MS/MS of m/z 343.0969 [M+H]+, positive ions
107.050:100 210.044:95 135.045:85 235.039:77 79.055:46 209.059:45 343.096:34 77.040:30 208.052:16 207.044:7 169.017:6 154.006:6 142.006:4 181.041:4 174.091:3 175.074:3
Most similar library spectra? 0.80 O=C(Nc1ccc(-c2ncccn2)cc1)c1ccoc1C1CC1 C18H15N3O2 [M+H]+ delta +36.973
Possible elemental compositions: C16H20Cl2N2O2 (-1.6 ppm), C10H17F3N6S2 (-3.5 ppm), C17H15ClN4O2 (+3.7 ppm), C12H12F6N4O (-5.6 ppm), C17H12F2N4O2 (-9.4 ppm); 99 CHNOPSFCl formulas within 10 ppm
So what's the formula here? C17H15ClN4O2
What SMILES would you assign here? c1cc(C(=O)Nc2ccc(-c3n[nH]c(C)n3)c(Cl)c2)c(C2CC2)o1
Instrument: Bruker timsTOF Pro 2
Collision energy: 40 eV
Collision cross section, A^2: 188.1
